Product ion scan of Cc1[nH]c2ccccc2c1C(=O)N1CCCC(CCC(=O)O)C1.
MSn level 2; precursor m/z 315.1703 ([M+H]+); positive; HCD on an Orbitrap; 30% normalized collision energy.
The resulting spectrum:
x=96.0807 y=10 "C6H10N+"
x=123.0805 y=2 "C8H11O+"
x=138.0915 y=6 "C8H12NO+"
x=140.1070 y=44 "C8H14NO+"
x=158.0601 y=100 "C10H8NO+"
x=158.1175 y=9 "C8H16NO2+"
x=166.0864 y=3 "C9H12NO2+"
x=315.1710 y=5 "C18H23N2O3+"
